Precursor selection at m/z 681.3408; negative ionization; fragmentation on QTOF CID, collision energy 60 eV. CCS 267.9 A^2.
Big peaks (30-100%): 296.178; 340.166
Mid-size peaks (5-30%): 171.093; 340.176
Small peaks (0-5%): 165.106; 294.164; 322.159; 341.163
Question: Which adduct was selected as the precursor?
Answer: [2M-H]-
Question: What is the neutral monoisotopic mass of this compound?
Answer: 341.1739
Question: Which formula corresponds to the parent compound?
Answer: C19H23N3O3
Question: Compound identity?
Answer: 1-[5-(2,4-dimethylphenyl)-1H-pyrazole-3-carbonyl]-4-methylpiperidine-4-carboxylic acid
Question: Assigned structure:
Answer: Cc1ccc(-c2cc(C(=O)N3CCC(C)(C(=O)O)CC3)n[nH]2)c(C)c1
